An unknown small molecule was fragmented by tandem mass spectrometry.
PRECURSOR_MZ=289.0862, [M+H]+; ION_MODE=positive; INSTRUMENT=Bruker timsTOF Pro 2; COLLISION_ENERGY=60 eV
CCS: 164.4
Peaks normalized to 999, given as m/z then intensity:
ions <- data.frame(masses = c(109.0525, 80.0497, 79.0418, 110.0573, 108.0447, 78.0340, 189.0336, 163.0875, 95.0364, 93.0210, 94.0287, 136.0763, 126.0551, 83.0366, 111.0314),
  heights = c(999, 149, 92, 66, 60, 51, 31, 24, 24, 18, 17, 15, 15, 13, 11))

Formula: C11H16N2O5S
Smiles: COc1cncc(S(=O)(=O)NC(C(=O)O)C(C)C)c1
